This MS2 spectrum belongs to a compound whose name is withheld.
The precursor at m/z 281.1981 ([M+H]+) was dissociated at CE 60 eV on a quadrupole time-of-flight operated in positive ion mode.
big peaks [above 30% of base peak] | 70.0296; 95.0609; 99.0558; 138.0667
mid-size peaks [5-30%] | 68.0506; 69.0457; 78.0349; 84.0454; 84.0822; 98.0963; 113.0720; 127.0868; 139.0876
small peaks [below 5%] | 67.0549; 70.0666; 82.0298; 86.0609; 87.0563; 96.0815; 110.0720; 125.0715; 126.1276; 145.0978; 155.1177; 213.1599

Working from [M+H]+: M = 281.1981 - 1.0073 = 280.1908 Da.
A 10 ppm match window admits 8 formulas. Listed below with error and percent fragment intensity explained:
C14H24N4O2 +3.2 ppm, 100%
C9H25ClN8 +6.3 ppm, 13%
C9H22F2N8 -9.7 ppm, 41%
Under C14H24N4O2, m/z 70.0296 reads as C3H4NO+; under C9H22F2N8 it has no valid formula.
Record: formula C14H24N4O2; mass accuracy +3.2 ppm; RDBE 5; chosen by fragment support.
Given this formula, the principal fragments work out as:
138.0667 C6H8N3O+, loss of C8H17NO
127.0868 C6H11N2O+, loss of C8H14N2O
113.0720 C5H9N2O+, loss of C9H16N2O
99.0558 C4H7N2O+, loss of C10H18N2O
95.0609 C5H7N2+, loss of C9H18N2O2
84.0454 C4H6NO+, loss of C10H19N3O
70.0296 C3H4NO+, loss of C11H21N3O
69.0457 C3H5N2+, loss of C11H20N2O2
68.0506 C4H6N+, loss of C10H19N3O2
Fragmentation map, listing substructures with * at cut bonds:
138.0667 *C(=O)NCCn1cccn1
95.0609 *CCn1cccn1
70.0296 *CCNC(*)=O
69.0457 *n1cccn1
It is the C14H24N4O2 compound drawn as CC(C)C1CN(C(=O)NCCn2cccn2)CCCO1.
